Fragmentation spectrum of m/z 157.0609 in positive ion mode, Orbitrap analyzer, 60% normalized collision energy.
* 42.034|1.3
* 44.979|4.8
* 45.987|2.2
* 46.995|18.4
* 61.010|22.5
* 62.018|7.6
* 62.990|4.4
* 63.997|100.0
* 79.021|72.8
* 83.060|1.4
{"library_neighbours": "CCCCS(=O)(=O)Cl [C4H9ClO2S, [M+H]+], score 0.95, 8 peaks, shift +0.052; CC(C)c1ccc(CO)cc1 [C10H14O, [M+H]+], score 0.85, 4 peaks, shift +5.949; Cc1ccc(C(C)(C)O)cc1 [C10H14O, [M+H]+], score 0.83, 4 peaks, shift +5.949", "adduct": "[M+H]+", "candidate_formulas": "C6H8N2O3 (+0.8 ppm), C4H10F2N2S (+2.2 ppm)", "formula": "C6H8N2O3"}
